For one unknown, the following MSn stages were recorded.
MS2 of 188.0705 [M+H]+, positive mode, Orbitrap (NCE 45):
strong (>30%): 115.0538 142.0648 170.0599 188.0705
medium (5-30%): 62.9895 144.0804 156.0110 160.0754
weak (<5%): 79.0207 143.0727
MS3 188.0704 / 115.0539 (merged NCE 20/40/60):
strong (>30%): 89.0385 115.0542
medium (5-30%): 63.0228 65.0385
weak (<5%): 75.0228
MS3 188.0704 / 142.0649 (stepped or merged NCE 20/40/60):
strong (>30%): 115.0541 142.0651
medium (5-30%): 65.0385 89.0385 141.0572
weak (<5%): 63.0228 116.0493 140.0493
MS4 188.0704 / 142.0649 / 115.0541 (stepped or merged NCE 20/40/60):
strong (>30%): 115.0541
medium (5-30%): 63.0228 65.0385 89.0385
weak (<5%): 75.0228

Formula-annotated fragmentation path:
C11H10NO2+, minus CH2O2 gives C10H8N+, minus CHN gives C9H7+
Formula: C11H9NO2
Smiles: Cc1c(C(=O)O)cnc2ccccc12
